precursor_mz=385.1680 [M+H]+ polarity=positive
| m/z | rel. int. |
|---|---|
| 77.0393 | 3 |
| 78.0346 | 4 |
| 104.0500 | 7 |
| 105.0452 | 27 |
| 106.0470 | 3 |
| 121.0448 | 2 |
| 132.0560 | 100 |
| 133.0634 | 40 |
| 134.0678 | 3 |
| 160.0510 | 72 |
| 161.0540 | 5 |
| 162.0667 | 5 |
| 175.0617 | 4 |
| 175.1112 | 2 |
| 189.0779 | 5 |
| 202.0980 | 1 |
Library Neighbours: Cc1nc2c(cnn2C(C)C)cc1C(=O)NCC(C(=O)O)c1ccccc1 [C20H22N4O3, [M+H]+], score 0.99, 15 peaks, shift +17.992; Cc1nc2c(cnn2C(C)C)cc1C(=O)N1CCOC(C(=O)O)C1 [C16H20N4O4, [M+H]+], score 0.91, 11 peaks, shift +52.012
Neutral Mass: 384.1598
Candidate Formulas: C13H26F5N2O3P (+1.6 ppm), C12H23ClF2N8O2 (+1.7 ppm), C14H29ClN4O4S (+2.4 ppm), C20H21FN4O3 (+2.5 ppm), C13H24N10S2 (-5.1 ppm); 99 CHNOPSFCl formulas within 10 ppm
Formula: C20H21FN4O3
Fragments: 160.0510 C8H6N3O+, 133.0634 C9H9O+, 132.0560 C7H6N3+
Smiles: Cc1nc2c(cnn2C(C)C)cc1C(=O)NCC(C(=O)O)c1ccc(F)cc1
Instrument: Bruker timsTOF Pro 2
Collision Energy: 60 eV
Ccs: 195.5
